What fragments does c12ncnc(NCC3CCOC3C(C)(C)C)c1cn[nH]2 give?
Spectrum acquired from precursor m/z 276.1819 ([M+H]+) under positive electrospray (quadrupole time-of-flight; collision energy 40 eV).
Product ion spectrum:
81.0701:4[C6H9+] 87.0803:2[C5H11O+] 93.0450:2 119.0357:4[C5H3N4+] 121.0512:11[C5H5N4+] 136.0623:29[C5H6N5+] 148.0624:100[C6H6N5+] 176.0933:4[C8H10N5+] 276.1822:8[C14H22N5O+]
